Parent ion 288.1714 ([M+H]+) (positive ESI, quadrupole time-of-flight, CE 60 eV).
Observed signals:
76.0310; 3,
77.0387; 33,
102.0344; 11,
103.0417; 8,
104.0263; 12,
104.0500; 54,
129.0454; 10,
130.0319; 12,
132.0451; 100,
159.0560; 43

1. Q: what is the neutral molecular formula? C16H21N3O2
2. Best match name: 2-(1-oxo-1,2-dihydrophthalazin-2-yl)-N,N-bis(propan-2-yl)acetamide
3. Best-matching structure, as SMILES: CC(C)N(C(=O)Cn1ncc2ccccc2c1=O)C(C)C
